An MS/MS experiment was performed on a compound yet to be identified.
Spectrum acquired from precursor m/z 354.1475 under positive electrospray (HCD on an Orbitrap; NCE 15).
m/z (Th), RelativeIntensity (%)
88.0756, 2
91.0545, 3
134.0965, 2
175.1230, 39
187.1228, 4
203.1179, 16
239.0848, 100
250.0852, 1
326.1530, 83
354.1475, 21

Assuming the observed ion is [M+H]+, M is 354.1475 - 1.0073 = 353.1402 Da.
Taking C16H23N3O4S from the 32 candidates at 5 ppm (-2.0 ppm error, RDBE 7).
Interpretation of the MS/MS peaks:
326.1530 C15H24N3O3S+, loss of carbon monoxide (CO)
239.0848 C11H15N2O2S+, loss of C5H9NO2
203.1179 C12H15N2O+, loss of C4H9NO3S
187.1228 C12H15N2+, loss of C4H9NO4S
175.1230 C11H15N2+, loss of C5H9NO4S
Possible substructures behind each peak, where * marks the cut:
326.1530 *NCCCN(C(*)Cc1ccccc1)S(=O)(=O)N1CCOCC1
203.1179 *N1CCCNC(=O)C1Cc1ccccc1
Structure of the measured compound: 3-benzyl-4-(morpholine-4-sulfonyl)-1,4-diazepan-2-one, C16H23N3O4S, O=C1NCCCN(S(=O)(=O)N2CCOCC2)C1Cc1ccccc1.
